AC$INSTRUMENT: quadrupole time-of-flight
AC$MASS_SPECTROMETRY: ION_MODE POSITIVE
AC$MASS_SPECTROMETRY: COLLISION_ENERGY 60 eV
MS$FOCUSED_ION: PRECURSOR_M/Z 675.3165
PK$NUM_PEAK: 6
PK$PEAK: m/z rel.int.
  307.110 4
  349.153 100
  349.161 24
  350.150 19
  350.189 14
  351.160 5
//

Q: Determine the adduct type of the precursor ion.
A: [2M+Na]+
Q: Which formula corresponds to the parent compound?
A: C19H22N2O3
Q: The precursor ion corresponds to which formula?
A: C38H44N4NaO6+
Q: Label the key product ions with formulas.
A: 349.153 C19H22N2NaO3+
